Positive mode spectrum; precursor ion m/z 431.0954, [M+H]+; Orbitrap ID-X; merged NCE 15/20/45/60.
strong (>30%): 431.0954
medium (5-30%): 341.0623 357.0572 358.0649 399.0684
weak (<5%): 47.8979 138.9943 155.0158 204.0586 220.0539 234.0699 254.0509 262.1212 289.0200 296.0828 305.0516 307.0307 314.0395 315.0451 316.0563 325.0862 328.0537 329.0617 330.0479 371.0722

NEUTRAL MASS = 430.0866
FORMULA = C20H19ClN4O3S
NEUTRAL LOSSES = CH4O (methanol) to 399.0684
SMILES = COC(=O)CC1N=C(c2ccc(Cl)cc2)c2c(sc(CO)c2C)-n2c(C)nnc21
